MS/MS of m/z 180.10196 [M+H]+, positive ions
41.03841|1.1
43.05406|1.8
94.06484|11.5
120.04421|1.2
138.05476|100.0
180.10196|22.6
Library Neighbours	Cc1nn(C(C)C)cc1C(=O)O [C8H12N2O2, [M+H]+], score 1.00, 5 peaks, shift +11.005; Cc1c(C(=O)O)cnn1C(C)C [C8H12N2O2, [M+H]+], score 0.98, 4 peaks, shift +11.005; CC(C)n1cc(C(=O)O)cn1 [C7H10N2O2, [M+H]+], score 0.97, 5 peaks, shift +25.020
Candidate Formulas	C10H13NO2 (+0.3 ppm)
Formula	C10H13NO2
Rdbe	5
Name	3-[(propan-2-yl)amino]benzoic acid
Smiles	CC(C)Nc1cccc(C(=O)O)c1
Instrument	Orbitrap ID-X
Collision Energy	15% (normalized)
